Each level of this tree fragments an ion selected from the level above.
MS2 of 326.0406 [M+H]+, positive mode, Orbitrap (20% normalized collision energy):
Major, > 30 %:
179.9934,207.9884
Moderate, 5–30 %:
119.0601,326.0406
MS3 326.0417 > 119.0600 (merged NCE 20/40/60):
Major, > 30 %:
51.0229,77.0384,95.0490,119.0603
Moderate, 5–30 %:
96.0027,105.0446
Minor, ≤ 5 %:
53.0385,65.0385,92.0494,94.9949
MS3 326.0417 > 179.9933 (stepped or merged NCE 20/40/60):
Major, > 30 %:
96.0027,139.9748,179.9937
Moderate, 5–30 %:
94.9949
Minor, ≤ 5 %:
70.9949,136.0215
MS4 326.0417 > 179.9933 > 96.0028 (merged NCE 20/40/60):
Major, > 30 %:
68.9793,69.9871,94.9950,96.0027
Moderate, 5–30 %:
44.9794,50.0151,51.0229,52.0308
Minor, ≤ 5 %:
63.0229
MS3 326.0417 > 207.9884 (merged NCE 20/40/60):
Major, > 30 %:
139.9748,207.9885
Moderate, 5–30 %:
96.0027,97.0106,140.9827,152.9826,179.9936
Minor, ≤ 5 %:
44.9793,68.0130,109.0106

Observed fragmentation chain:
C16H12N3OS2+ -(C9H5NOS2)-> C7H7N2+
C16H12N3OS2+ -(C8H6N2O)-> C8H6NS2+
1. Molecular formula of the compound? C16H11N3OS2
2. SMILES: c1ccc(-c2noc(Cc3nc(-c4cccs4)cs3)n2)cc1
